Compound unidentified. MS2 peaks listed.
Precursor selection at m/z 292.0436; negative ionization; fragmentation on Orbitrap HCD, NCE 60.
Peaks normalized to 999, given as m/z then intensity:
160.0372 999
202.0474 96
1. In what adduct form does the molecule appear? [M+HCOO]-
2. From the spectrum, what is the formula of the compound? C10H8F3NO3
3. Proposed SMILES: CC(=O)Nc1cc(C(=O)O)cc(C(F)(F)F)c1
